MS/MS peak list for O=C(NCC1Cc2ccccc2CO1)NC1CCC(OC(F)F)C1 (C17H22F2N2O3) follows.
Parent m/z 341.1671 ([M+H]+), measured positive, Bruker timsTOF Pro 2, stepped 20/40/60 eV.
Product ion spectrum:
341.168	9	C17H23F2N2O3+
273.161	8
164.108	100
152.089	2	C6H12F2NO+
147.081	5	C10H11O+
146.097	37
131.073	2	C9H9N+
129.070	15
128.063	5	C10H8+
119.086	10	C6H12FO+
117.071	25	C6H10FO+
115.055	5	C6H8FO+
105.070	18	C8H9+
91.055	5	C4H8FO+
84.082	5	C5H10N+
